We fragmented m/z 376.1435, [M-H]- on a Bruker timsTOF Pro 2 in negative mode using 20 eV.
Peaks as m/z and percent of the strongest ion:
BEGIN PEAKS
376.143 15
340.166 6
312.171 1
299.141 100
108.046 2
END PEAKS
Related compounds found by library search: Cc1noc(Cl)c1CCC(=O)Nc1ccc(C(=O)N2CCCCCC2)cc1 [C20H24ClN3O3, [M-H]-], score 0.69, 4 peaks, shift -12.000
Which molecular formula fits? C19H24ClN3O3
Can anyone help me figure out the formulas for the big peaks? 340.166 C19H22N3O3-, 299.141 C17H19N2O3-
What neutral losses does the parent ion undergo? ClH (hydrogen chloride) to 340.166
Functional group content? amide; benzene ring; aryl chloride
Identify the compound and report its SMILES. CCN(CC)C(=O)Cc1ccc(NC(=O)CCc2c(C)noc2Cl)cc1
